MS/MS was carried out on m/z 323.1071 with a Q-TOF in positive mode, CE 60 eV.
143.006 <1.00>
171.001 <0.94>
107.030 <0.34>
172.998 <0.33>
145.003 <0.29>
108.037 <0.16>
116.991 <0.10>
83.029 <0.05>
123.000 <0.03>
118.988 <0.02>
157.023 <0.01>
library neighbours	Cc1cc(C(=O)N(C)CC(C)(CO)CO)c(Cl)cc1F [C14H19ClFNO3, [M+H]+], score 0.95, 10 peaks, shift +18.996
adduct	[M+H]+
formula	C15H16ClFN4O
fragments	171.001 C8H5ClFO+; 143.006 C7H5ClF+; 108.037 C7H5F+; 107.030 C7H4F+
smiles	n1ccn(C2CCCN(C(=O)c3ccc(C)c(Cl)c3F)C2)n1
